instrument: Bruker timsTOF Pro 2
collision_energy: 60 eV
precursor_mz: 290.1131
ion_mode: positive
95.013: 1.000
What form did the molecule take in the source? [M+H]+
If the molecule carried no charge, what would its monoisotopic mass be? 289.1063
Which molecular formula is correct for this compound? C14H15N3O4
Exercise: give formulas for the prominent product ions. 95.013 C5H3O2+
Proposed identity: 1-[1-(furan-2-carbonyl)piperidin-3-yl]-1H-pyrazole-4-carboxylic acid
What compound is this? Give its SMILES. O=C(O)c1cnn(C2CCCN(C(=O)c3ccco3)C2)c1
